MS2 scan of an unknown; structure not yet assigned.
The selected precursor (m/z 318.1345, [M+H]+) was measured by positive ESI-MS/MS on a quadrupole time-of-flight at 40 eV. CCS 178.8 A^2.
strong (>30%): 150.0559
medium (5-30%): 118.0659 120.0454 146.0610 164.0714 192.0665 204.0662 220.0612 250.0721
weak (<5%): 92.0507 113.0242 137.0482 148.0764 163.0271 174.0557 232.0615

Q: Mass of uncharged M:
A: 317.1263
Q: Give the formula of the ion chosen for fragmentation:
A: C17H20NO5+
Q: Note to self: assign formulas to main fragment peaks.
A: 250.0721 C12H12NO5+; 220.0612 C11H10NO4+; 204.0662 C11H10NO3+; 192.0665 C10H10NO3+; 164.0714 C9H10NO2+; 150.0559 C8H8NO2+; 146.0610 C9H8NO+; 120.0454 C7H6NO+
Q: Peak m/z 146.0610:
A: C9H8NO+
Q: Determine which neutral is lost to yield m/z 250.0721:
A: C5H8
Q: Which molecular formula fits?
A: C17H19NO5
Q: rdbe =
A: 9
Q: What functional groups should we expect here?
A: ester; lactam; benzene ring
Q: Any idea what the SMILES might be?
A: O=C(OC1CCCC1)C1CC(=O)N(c2ccc3c(c2)OCO3)C1
Q: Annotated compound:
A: cyclopentyl 1-(1,3-dioxaindan-5-yl)-5-oxopyrrolidine-3-carboxylate
